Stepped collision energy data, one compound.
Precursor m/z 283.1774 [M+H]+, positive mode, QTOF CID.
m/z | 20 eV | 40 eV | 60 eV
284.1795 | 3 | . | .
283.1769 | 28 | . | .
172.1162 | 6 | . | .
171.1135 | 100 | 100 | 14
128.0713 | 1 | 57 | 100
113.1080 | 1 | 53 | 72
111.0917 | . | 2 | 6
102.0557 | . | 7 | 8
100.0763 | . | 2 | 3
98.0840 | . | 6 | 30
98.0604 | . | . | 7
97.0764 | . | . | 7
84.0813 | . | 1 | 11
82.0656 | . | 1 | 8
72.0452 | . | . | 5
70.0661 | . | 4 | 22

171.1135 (C8H15N2O2+) is most intense at low collision energy but is overtaken by 128.0713 (C6H10NO2+) at high collision energy.
Q: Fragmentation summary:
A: 171.1135 C8H15N2O2+; 128.0713 C6H10NO2+; 113.1080 C6H13N2+; 98.0840 C5H10N2+; 84.0813 C5H10N+; 70.0661 C4H8N+
Q: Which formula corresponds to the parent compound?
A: C13H22N4O3
Q: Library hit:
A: N-(2-cyanoethyl)-2-[4-(2-hydroxyacetyl)piperazin-1-yl]-N-methylpropanamide
Q: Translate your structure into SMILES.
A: CC(C(=O)N(C)CCC#N)N1CCN(C(=O)CO)CC1
